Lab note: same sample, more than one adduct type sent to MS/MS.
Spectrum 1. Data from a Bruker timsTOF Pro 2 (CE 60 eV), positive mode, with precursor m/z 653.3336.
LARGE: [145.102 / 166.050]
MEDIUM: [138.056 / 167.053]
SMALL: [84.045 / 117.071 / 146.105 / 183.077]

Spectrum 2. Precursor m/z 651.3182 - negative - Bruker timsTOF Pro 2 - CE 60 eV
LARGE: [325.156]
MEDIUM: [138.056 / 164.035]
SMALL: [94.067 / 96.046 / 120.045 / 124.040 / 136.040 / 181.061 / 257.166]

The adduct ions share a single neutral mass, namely 326.1632 from 653.3336 as [2M+H]+, 326.1627 from 651.3182 as [2M-H]-.
Suggest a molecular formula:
C19H22N2O3
For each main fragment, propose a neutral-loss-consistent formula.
from the [2M+H]+ precursor, 166.050 C8H8NO3+; 145.102 C11H13+; 138.056 C7H8NO2+
Which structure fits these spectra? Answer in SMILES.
c12ccccc1C(C)(NC(=O)Cn1c(C)cc(O)cc1=O)CCC2
